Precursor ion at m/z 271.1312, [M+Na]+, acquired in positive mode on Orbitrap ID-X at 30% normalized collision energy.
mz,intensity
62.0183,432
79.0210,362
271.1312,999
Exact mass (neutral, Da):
248.1412
Based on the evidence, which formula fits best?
C15H20O3
